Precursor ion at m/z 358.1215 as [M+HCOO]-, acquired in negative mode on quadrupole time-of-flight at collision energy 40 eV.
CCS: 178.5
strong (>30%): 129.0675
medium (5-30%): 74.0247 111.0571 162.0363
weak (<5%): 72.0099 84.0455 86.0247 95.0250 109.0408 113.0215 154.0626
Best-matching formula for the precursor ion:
C15H18F2N3O5-
Which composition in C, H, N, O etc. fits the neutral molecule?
C14H17F2N3O3
Known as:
N4-[1-(2,3-difluorophenyl)ethyl]morpholine-2,4-dicarboxamide
Putative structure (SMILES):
c1ccc(C(C)NC(=O)N2CCOC(C(N)=O)C2)c(F)c1F
